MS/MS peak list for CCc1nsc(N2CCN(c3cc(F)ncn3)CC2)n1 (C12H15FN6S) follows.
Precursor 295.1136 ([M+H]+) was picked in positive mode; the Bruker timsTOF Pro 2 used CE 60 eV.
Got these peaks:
above 30% of base peak | 97.0206 [C4H2FN2+], 156.0032, 166.0782 [C8H9FN3+]
5-30% | 140.0625 [C6H7FN3+], 138.0469 [C6H5FN3+], 113.0515, 93.0456, 151.0547, 77.0144 [C4HN2+], 87.0360, 126.0469 [C5H5FN3+], 114.0466 [C4H5FN3+], 150.0468 [C7H5FN3+], 124.0314 [C5H3FN3+], 88.0223, 139.0437
